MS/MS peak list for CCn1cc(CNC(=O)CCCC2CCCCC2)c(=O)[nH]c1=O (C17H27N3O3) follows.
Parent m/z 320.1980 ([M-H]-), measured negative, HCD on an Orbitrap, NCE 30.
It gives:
(96.0450 100) "C5H6NO-"
(277.1922 56)
(41.9981 53) "CNO-"
(126.0556 2)
